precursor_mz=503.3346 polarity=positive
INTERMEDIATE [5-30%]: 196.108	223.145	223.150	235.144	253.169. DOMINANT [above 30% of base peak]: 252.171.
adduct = [2M+H]+
formula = C13H21N3O2
fragments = 252.171 C13H22N3O2+; 235.144 C13H19N2O2+; 223.145 C12H19N2O2+; 196.108 C9H14N3O2+
smiles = CCC(C)c1cc(C(=O)N2CCC(CN)C2)on1
instrument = Bruker timsTOF Pro 2
collision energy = 40 eV
ccs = 226.6
